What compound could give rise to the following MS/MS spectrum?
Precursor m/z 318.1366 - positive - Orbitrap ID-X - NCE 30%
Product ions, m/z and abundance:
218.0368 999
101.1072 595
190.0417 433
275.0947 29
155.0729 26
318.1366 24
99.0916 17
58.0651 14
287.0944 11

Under [M+H]+, neutral M equals 318.1366 - 1.0073 = 317.1293 Da.
Accurate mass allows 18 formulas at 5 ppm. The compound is C17H20ClN3O (-0.5 ppm, 9 rings plus double bonds).
Subformula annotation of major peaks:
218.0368 C12H9ClNO+, loss of C5H12N2
190.0417 C11H9ClN+, loss of C6H12N2O
101.1072 C5H13N2+, loss of C12H8ClNO
Identification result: 2-[1-(3-CHLOROPHENYL)-1H-PYRROL-2-YL]-1-(4-METHYLPIPERAZIN-1-YL)ETHAN-1-ONE (C17H20ClN3O) with SMILES CN1CCN(C(=O)Cc2cccn2-c2cccc(Cl)c2)CC1.
